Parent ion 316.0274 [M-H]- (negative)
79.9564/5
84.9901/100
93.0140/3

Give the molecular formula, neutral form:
C10H11F4NO4S
Annotate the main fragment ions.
84.9901 CF3O-, 79.9564 O3S-
Translate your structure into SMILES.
CC(O)CNS(=O)(=O)c1c(F)cccc1OC(F)(F)F
MS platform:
Bruker timsTOF Pro 2
CE:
60 eV
Collision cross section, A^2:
166.6
